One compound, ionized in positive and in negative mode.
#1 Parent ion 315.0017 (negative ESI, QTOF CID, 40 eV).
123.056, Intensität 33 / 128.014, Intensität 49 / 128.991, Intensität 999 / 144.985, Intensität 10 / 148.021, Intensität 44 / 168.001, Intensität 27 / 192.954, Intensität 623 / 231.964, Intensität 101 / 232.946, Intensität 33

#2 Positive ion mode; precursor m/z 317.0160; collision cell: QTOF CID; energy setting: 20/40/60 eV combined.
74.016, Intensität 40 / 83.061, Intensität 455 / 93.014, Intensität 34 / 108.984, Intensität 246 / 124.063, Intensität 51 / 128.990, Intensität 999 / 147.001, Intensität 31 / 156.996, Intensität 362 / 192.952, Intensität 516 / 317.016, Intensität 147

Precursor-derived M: 316.0090 from 315.0017 as [M-H]-, 316.0087 from 317.0160 as [M+H]+.
1. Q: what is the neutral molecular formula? C12H10ClFN2O3S
2. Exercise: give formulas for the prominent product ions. from the [M+H]+ precursor, 192.952 C6H3ClFO2S+; 128.990 C6H3ClF+; 124.063 C6H8N2O+; 108.984 C6H2Cl+; 83.061 C4H7N2+
3. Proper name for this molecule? 5-[(3-chloro-4-fluorobenzenesulfonyl)methyl]-3-cyclopropyl-1,2,4-oxadiazole
4. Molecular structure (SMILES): O=S(=O)(Cc1nc(C2CC2)no1)c1ccc(F)c(Cl)c1
